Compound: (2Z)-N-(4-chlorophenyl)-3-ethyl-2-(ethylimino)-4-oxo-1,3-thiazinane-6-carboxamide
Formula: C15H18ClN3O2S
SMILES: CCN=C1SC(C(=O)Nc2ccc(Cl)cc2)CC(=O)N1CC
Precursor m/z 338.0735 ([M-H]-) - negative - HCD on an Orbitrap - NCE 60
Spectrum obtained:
126.0109 100 [C6H5ClN-]; 98.0606 99 [C5H8NO-]; 55.0184 9 [C3H3O-]; 131.0641 8; 86.9904 8 [C3H3OS-]; 180.0213 8 [C9H7ClNO-]; 58.9956 5 [C2H3S-]; 96.0449 4 [C5H6NO-]; 41.9980 4 [CNO-]; 63.9621 2
